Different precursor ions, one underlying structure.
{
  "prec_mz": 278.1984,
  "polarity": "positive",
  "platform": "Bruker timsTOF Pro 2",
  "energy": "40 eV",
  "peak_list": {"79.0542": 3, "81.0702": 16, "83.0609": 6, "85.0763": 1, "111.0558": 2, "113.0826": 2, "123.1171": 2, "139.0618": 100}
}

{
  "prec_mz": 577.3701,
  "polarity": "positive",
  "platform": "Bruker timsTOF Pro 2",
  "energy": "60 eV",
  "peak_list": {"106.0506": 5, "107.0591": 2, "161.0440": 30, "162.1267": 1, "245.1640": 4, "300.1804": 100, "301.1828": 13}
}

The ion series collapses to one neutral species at 277.1911 from 278.1984 as [M+H]+, 277.1904 from 577.3701 as [2M+Na]+.
{"formula": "C14H23N5O", "fragments": "from the [2M+Na]+ precursor, 300.1804 C14H23N5NaO+; 161.0440 C5H6N4NaO+; 106.0506 C4H7N2Na+", "smiles": "Cc1c(NC(=O)NC2CC2C2CCCCC2)nnn1C", "name": "3-(2-cyclohexylcyclopropyl)-1-(1,5-dimethyl-1H-1,2,3-triazol-4-yl)urea"}
